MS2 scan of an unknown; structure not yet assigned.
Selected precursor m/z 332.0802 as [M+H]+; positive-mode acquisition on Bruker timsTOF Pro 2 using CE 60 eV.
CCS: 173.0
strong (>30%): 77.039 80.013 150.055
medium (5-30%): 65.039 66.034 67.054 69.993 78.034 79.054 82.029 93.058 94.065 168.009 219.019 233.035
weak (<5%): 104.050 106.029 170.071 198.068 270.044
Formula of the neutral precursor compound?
C16H14ClN3O3
2D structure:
COc1c(Cl)cccc1-c1noc(-c2noc3c2CCCC3)n1
